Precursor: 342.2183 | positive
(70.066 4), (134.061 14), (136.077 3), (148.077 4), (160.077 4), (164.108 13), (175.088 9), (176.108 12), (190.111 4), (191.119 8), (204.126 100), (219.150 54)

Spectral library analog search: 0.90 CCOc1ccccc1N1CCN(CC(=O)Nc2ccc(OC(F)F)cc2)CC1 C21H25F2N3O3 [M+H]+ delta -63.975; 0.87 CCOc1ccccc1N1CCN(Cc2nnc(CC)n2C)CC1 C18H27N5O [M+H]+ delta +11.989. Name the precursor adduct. [M+H]+. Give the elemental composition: C20H27N3O2. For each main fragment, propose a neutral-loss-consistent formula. 219.150 C13H19N2O+; 204.126 C12H16N2O+; 176.108 C11H14NO+; 164.108 C10H14NO+; 134.061 C8H8NO+. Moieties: tertiary amine; aniline nitrogen; benzene ring; piperazine. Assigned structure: c1(N2CCN(Cc3noc4c3CCCC4)CC2)ccccc1OCC. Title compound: 3-{[4-(2-ethoxyphenyl)piperazin-1-yl]methyl}-4,5,6,7-tetrahydro-1,2-benzoxazole. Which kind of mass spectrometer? Bruker timsTOF Pro 2. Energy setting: 40 eV. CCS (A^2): 185.4.
